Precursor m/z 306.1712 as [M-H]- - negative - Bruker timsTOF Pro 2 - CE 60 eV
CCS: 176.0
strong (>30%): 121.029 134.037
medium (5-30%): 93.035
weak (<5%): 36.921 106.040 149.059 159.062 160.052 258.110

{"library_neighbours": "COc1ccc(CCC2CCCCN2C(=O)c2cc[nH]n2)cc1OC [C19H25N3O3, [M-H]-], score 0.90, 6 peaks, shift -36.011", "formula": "C17H25NO4", "groups": "carboxylic acid; methoxy; tertiary amine; benzene ring; piperidine", "smiles": "COc1ccc(CCC2CCCCN2CC(=O)O)cc1OC"}
